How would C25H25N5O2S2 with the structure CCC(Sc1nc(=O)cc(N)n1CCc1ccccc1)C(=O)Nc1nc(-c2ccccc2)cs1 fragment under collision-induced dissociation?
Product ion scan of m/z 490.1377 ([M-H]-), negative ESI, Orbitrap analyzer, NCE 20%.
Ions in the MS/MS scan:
up to 5%: 175.033,191.994,275.031
5 to 30%: 65.998,210.033,244.054,284.061,314.096,388.124
over 30%: 277.047
